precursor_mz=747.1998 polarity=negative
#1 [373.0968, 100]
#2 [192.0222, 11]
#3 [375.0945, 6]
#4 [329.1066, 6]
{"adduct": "[2M-H]-", "formula": "C19H19ClN2O4", "smiles": "Cc1nc(CNC(=O)C2CC3(C2)CC3C(=O)O)oc1-c1ccc(Cl)cc1", "instrument": "Bruker timsTOF Pro 2", "collision_energy": "stepped 20/40/60 eV", "ccs": "258.2"}
